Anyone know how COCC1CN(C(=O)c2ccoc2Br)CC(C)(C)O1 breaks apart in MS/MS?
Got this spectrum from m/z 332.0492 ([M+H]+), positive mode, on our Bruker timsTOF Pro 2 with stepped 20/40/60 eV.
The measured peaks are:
• 71.050	2
• 84.082	4
• 106.913	4
• 116.071	2
• 116.934	11
• 130.913	15
• 142.123	2
• 144.929	2
• 158.945	2
• 172.924	100
• 260.976	4
• 300.024	15
• 314.039	11
• 332.050	42
CCS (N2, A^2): 160.2
